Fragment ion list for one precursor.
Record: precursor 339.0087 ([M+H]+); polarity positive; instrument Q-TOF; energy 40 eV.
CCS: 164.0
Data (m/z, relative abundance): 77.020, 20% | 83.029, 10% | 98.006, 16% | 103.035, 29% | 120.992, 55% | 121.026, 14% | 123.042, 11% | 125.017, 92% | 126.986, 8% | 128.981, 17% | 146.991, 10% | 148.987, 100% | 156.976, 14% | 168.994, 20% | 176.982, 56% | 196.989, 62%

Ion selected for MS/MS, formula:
C11H10F3N2O3S2+
Assign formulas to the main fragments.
148.987 C5H3F2OS+, 125.017 C5H5N2S+, 120.992 C4H3F2S+
Peak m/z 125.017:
C5H5N2S+
m/z 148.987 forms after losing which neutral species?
C6H7FN2O2S
MolecularFormula:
C11H9F3N2O3S2
Predicted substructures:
sulfone, thiophene, trifluoromethyl
Proposed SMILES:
O=S1(=O)CC(c2nc(-c3ccsc3)no2)C(C(F)(F)F)C1
